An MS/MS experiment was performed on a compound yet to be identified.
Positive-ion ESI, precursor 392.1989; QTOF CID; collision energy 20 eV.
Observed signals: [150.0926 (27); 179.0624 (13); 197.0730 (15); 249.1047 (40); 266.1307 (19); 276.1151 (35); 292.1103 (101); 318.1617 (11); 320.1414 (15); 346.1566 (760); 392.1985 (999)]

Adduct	[M+H]+
Formula	C20H26FN3O4
Name	2-cyclopropyl-2-ethoxy-N-{[4-(4-fluoro-1,3-benzoxazol-2-yl)-2-methylmorpholin-2-yl]methyl}acetamide
Smiles	CCOC(C(=O)NCC1(C)CN(c2nc3c(F)cccc3o2)CCO1)C1CC1
